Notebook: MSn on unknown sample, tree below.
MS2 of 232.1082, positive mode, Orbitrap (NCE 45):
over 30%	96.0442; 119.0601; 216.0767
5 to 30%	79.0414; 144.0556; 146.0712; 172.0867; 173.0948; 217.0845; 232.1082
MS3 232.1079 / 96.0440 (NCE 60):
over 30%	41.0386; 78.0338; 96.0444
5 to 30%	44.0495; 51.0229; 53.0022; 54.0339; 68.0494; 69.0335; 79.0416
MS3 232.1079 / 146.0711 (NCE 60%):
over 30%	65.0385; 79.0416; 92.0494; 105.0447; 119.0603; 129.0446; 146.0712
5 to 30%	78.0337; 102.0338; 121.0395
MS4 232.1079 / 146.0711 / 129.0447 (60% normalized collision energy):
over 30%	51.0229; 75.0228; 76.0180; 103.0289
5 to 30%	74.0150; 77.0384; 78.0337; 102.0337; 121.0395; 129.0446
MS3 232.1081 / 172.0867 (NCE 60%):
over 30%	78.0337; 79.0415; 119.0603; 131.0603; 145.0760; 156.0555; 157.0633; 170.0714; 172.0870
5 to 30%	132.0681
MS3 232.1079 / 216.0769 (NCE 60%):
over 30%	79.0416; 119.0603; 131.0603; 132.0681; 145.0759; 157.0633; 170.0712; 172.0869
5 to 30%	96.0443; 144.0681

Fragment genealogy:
C12H14N3O2+, minus C4H6O2 gives C8H8N3+, minus H3N gives C8H5N2+
C12H14N3O2+, minus C2H4O2 gives C10H10N3+
C12H14N3O2+, minus CH4 gives C11H10N3O2+
Precursor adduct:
[M+H]+
Best-fit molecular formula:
C12H13N3O2
Structure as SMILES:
CC(C)c1cc(C(=O)O)nn1-c1ccncc1
What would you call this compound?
5-(propan-2-yl)-1-(pyridin-4-yl)-1H-pyrazole-3-carboxylic acid
